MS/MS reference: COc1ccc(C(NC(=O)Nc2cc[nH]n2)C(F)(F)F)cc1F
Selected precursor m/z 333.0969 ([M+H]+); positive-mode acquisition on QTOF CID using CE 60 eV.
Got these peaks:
dominant [over 30%] at m/z 157.0468.
intermediate [5 to 30%] at m/z 95.0296 [C6H4F+] 123.0250 145.0265 207.0429 [C9H7F4O+].
minor [up to 5%] at m/z 75.0231 [C6H3+] 109.0458 110.0356 114.0282 125.0204 127.0360 142.0231.
